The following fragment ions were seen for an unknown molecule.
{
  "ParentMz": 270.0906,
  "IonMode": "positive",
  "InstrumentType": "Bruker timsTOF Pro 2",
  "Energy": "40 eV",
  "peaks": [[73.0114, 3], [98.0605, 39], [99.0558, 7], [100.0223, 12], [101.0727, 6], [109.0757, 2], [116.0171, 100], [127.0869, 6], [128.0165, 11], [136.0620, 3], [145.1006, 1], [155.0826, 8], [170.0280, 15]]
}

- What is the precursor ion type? [M+H]+
- Assigned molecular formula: C11H15N3O3S
- What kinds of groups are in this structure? amide; lactam; piperazine; thiazole
- Propose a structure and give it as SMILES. Cc1csc(=O)n1CCC(=O)N1CCNC(=O)C1
- Title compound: 4-[3-(4-methyl-2-oxo-2,3-dihydro-1,3-thiazol-3-yl)propanoyl]piperazin-2-one
